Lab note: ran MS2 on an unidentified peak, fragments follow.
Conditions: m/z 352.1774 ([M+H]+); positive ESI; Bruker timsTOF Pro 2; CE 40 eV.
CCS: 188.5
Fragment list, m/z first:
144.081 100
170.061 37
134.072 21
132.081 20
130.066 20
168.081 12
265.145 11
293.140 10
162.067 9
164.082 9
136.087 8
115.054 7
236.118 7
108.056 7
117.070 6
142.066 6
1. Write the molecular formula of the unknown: C19H21N5O2
2. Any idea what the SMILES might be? CNC(=O)C1Cc2ccccc2CN1Cc1cc(-c2cnn(C)c2)no1
